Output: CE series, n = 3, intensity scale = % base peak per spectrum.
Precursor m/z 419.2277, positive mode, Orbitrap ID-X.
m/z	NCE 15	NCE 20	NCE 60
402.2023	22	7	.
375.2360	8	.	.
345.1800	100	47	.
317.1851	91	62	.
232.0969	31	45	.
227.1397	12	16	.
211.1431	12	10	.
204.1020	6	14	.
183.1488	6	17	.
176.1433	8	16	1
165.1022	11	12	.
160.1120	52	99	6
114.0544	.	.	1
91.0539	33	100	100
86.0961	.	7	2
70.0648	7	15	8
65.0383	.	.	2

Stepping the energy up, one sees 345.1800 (C19H25N2O4+) lose its lead to 91.0539 (C7H7+).
ADDUCT: [M+H]+
FORMULA: C21H30N4O5
SMILES: CC(C)CC(NC(=O)C1CCCN1C(=O)OCc1ccccc1)C(=O)NCC(N)=O
NAME: Z-Pro-leu-gly-NH2
